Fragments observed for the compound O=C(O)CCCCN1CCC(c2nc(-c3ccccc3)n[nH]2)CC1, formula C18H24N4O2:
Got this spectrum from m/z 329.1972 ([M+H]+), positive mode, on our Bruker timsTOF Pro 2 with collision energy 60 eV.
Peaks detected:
82.0657:45[C5H8N+] 104.0501:73[C7H6N+] 119.0611:17[C7H7N2+] 122.0971:19[C8H12N+] 146.0723:50[C8H8N3+] 172.0882:100[C10H10N3+] 182.1188:36[C10H16NO2+] 184.0880:69[C11H10N3+] 186.1033:32[C11H12N3+] 196.0881:25[C12H10N3+] 198.1031:27[C12H12N3+] 212.1191:51[C13H14N3+]
CCS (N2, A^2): 179.7
